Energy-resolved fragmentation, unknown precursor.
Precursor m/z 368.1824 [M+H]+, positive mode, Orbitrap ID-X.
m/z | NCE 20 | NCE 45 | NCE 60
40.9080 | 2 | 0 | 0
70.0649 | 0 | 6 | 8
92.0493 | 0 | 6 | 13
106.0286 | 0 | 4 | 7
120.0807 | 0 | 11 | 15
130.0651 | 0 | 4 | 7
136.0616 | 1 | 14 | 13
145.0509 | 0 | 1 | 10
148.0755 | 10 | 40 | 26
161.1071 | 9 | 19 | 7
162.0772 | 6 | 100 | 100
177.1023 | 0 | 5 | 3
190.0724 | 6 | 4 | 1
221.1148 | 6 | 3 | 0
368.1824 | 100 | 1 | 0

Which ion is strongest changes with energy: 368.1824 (C18H22N7O2+) at the low end, 162.0772 (C7H8N5+) at the high end.
Q: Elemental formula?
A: C18H21N7O2
Q: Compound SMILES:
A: c1nc2c(N)ncnc2n1C(C)C(=O)N(C)C1CCOC1c1cccnc1
